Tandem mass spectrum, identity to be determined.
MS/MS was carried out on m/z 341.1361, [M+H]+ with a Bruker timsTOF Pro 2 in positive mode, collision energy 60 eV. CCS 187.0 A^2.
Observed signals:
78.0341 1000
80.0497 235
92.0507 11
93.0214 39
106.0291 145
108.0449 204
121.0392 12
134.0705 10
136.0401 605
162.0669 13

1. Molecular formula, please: C16H16N6O3
2. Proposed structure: COc1ccc(NC(=O)c2cccnc2OC)cc1-n1nnnc1C
